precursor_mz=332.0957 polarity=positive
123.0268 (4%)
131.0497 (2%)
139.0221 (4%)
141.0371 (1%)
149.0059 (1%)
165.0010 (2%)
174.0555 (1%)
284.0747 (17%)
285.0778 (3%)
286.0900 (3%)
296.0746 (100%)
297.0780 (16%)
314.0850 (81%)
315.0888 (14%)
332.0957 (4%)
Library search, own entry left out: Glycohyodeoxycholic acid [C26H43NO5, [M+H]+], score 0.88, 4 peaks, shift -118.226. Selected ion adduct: [M+H]+. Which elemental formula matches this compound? C17H17NO4S. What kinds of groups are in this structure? carboxylic acid, amide, benzene ring, thiophene. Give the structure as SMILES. O=C(O)c1cccc(CCNC(=O)c2cc3c(s2)CCOC3)c1. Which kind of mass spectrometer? Bruker timsTOF Pro 2. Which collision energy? 20 eV. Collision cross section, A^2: 171.3.
